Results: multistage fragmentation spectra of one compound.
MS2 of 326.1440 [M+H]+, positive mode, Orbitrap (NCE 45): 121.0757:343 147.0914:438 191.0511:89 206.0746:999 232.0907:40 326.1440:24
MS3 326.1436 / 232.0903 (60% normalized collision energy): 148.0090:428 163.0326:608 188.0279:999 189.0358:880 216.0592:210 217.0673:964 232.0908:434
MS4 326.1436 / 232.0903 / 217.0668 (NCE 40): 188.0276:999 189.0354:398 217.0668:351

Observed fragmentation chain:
C17H20N5S+, minus C5H6N2 gives C12H14N3S+, minus CH3 gives C11H11N3S+
Formula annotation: C17H19N5S
Structural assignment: CCc1cc2c(N3CCN(c4ccccn4)CC3)ncnc2s1
